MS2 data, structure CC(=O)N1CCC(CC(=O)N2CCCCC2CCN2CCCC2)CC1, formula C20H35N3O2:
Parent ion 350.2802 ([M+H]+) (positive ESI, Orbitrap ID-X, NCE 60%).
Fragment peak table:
M/Z	rel_int	label
82.0646	86	C5H8N+
84.0803	1000	C5H10N+
112.1116	43	C7H14N+
124.0752	76	C7H10NO+
126.0908	418	C7H12NO+
188.1179	64	C11H14N3+
251.1758	24
279.2068	356	C16H27N2O2+
